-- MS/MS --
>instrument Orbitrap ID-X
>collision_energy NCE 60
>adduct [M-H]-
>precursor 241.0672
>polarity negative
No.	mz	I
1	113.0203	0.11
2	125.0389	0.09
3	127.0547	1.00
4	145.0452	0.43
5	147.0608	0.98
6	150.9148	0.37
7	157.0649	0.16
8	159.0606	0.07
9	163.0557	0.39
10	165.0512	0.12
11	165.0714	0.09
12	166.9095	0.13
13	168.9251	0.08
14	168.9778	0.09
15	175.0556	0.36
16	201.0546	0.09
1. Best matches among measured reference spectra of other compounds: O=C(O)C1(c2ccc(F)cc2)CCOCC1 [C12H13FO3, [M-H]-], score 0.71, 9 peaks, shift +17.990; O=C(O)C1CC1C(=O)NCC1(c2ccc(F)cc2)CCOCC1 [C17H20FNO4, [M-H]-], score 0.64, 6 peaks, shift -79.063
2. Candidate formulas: C7H13ClF2N4O (-0.5 ppm), C15H11FO2 (+0.7 ppm), C5H9F3N6O2 (+2.3 ppm), C12H12F2O3 (-4.0 ppm); 12 CHNOPSFCl formulas within 5 ppm
3. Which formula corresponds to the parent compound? C12H12F2O3
4. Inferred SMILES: O=C(O)C1(c2ccc(F)cc2F)CCOCC1
5. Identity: 4-(2,4-difluorophenyl)oxane-4-carboxylic acid
